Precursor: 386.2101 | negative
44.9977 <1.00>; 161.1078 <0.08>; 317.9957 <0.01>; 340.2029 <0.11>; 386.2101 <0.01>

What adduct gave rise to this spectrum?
[M+HCOO]-
Anyone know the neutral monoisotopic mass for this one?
341.2103
Anyone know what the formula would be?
C20H27N3O2
Note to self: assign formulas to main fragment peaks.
340.2029 C20H26N3O2-; 161.1078 C10H13N2-
Connectivity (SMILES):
C1CCC12C(NC(=O)Nc1ccccc1N1CCCC1)C1CCOC12
Which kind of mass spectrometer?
Orbitrap ID-X
Energy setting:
stepped or merged NCE 15/20/60
